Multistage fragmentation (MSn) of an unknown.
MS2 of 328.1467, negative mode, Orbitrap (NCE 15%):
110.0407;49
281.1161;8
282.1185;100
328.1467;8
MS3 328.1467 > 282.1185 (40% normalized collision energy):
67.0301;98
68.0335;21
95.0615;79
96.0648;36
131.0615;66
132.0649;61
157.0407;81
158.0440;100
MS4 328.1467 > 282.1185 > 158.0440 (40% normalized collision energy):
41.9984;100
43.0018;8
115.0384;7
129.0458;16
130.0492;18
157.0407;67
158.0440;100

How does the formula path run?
C18H19FN3O2- -(CH4NO)-> C17H15FN2O-
adduct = [M-H]-
formula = C18H20FN3O2
smiles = COc1ccccc1N1CCC(NC(=O)Nc2cccc(F)c2)C1
